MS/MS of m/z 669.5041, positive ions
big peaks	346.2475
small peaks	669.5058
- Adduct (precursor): [2M+Na]+
- What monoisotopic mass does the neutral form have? 323.2573
- Neutral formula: C18H33N3O2
- MS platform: Bruker timsTOF Pro 2
- Collision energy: 20/40/60 eV combined
- Collision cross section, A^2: 264.5
